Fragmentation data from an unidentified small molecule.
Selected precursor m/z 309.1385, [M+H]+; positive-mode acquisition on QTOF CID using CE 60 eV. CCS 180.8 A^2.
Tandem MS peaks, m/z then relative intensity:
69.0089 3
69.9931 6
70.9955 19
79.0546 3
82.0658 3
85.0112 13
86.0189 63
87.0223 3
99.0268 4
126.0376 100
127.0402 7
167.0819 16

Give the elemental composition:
C14H20N4O2S
Give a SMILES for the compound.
Cc1nc(CNC(=O)Nc2cc(C(C)(C)C)on2)sc1C
